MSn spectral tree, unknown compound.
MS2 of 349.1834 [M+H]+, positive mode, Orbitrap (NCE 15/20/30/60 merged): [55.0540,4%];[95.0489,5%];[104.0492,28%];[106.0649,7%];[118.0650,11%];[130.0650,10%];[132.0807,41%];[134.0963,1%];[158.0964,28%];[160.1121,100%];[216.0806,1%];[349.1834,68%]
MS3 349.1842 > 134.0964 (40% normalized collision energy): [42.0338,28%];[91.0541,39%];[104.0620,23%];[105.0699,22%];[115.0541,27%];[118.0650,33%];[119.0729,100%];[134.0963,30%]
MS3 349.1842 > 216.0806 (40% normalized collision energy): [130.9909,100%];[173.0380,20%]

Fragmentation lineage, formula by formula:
C18H23F2N4O+ -(C9H11F2N3O)-> C9H12N+
FORMULA: C18H22F2N4O
NAME: 1-(2,2-difluoroethyl)-N-methyl-N-(1-phenylpiperidin-3-yl)-1H-pyrazole-5-carboxamide
SMILES: c1(C(=O)N(C)C2CCCN(c3ccccc3)C2)ccnn1CC(F)F
